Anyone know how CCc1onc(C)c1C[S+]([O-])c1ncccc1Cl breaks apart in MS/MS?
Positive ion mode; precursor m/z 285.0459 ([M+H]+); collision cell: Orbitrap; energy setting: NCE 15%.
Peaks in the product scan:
S [> 30 %]: 124.0756 [C7H10NO+]. M [5–30 %]: 68.0494 [C4H6N+]; 161.9776 [C5H5ClNOS+].
